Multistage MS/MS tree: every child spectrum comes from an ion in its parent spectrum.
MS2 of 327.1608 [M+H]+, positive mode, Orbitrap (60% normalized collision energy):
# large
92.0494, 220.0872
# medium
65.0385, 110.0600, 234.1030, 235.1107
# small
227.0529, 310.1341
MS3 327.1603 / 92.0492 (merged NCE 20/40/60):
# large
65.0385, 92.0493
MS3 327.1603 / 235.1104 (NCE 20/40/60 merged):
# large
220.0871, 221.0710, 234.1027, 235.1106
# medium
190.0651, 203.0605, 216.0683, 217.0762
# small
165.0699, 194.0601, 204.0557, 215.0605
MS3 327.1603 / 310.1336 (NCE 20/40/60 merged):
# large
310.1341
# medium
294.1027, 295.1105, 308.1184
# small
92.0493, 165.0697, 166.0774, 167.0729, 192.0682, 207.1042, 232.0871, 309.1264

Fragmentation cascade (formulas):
C21H19N4+, minus C15H13N3 gives C6H6N+
C21H19N4+, minus C6H6N gives C15H13N3+
C21H19N4+, minus H3N gives C21H16N3+
{"formula": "C21H18N4", "smiles": "Cc1ccc2nc(NCc3cccnc3)nc(-c3ccccc3)c2c1"}
